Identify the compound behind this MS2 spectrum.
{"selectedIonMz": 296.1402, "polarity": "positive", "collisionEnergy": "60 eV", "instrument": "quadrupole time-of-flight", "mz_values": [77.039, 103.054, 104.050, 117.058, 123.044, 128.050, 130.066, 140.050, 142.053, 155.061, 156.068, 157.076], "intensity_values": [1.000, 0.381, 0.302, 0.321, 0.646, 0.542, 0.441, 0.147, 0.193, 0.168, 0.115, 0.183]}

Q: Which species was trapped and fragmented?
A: [M+H]+
Q: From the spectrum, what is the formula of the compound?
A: C17H17N3O2
Q: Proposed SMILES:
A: CCc1ccc(C(=O)NCc2cnn(-c3ccccc3)c2)o1
